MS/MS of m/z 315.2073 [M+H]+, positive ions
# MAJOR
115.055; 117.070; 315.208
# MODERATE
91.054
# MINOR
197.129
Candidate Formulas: C16H27FN2O3 (-1.7 ppm), C19H26N2O2 (+1.9 ppm), C17H31O3P (-3.4 ppm), C14H27ClN6 (+4.6 ppm); 18 CHNOPSFCl formulas within 10 ppm
Formula: C19H26N2O2
Precursor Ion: C19H27N2O2+
Fragments: 117.070 C9H9+, 115.055 C9H7+, 91.054 C7H7+
Diagnostic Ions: 91.054 = benzyl/tropylium
Groups: amide; alcohol; tertiary amine; benzene ring; piperidine; pyrrolidine
Name: 1-(3-phenylprop-2-en-1-yl)-3-(pyrrolidine-1-carbonyl)piperidin-3-ol
Smiles: O=C(N1CCCC1)C1(O)CCCN(CC=Cc2ccccc2)C1
Instrument: Bruker timsTOF Pro 2
Collision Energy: 20/40/60 eV combined
Ccs: 182.1
